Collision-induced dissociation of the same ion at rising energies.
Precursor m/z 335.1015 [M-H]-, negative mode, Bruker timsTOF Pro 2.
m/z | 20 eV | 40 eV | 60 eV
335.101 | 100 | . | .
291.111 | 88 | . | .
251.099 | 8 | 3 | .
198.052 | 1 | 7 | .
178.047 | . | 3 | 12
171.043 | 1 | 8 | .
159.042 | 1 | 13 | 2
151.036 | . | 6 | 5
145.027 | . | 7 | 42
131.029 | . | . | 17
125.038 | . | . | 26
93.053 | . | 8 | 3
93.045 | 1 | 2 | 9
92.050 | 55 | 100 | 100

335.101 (C17H14F3N2O2-) rules the low-energy spectrum, and 92.050 (C6H6N-) rules the high-energy one.
1. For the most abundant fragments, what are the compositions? 291.111 C16H14F3N2-, 178.047 C10H6F2N-, 159.042 C8H6F3-, 145.027 C7H4F3-, 131.029 C9H4F-, 125.038 C10H5-, 92.050 C6H6N-
2. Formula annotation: C17H15F3N2O2
3. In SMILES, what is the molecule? O=C(O)c1cccnc1CN1CCc2ccc(C(F)(F)F)cc2C1
4. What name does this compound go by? 2-{[7-(trifluoromethyl)-1,2,3,4-tetrahydroisoquinolin-2-yl]methyl}pyridine-3-carboxylic acid
